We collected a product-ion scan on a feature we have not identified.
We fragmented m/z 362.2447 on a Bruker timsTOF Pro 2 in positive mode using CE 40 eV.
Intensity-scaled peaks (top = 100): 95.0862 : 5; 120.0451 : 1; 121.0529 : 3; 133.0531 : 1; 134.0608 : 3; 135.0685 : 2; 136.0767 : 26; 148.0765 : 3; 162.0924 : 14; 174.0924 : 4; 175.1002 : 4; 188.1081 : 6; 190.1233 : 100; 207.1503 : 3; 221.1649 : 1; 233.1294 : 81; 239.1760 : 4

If [M+H]+ is correct, the neutral compound is 362.2447 - 1.0073 = 361.2374 Da.
21 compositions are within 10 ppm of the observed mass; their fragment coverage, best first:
C20H31N3O3 +2.4 ppm, 98%
C16H27N9O +9.9 ppm, 69%
C25H31NO -8.7 ppm, 66%
C10H29F2N9O3 +3.5 ppm, 38%
C15H32ClN7O +4.8 ppm, 35%
best_formula=C20H31N3O3 ppm_error=+2.4 rdbe=7
Explaining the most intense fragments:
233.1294 C13H17N2O2+, loss of C7H15NO
190.1233 C12H16NO+, loss of C8H16N2O2
188.1081 C12H14NO+, loss of C8H18N2O2
162.0924 C10H12NO+, loss of C10H20N2O2
136.0767 C8H10NO+, loss of C12H22N2O2
The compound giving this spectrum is 1-[(3-hydroxycyclohexyl)methyl]-3-[1-(2-methoxyphenyl)piperidin-4-yl]urea, C20H31N3O3, SMILES COc1ccccc1N1CCC(NC(=O)NCC2CCCC(O)C2)CC1.
